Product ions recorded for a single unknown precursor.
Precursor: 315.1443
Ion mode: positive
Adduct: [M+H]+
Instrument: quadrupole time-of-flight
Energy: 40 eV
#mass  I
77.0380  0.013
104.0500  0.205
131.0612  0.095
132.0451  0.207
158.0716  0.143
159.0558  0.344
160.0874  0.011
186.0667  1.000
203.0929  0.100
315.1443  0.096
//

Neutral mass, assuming [M+H]+: 315.1443 - 1.0073 = 314.1370 Da.
Mass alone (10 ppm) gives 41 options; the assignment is C16H18N4O3, error -2.8 ppm, RDBE 10.
Product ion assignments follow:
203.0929 C10H11N4O+, loss of C6H8O2
186.0667 C10H8N3O+, loss of C6H11NO2
158.0716 C9H8N3+, loss of C7H11NO3
132.0451 C8H6NO+, loss of C8H13N3O2
104.0500 C7H6N+, loss of C9H13N3O3
Interpreted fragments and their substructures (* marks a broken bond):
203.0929 *NC(=O)c1ccc(-n2cncn2)cc1C
186.0667 *C(=O)c1ccc(-n2cncn2)cc1C
158.0716 *c1ccc(-n2cncn2)cc1C
132.0451 *NC(=O)c1ccc(*)cc1C
ID: Cc1cc(-n2cncn2)ccc1C(=O)NC1CCC(C(=O)O)C1  FORMULA: C16H18N4O3
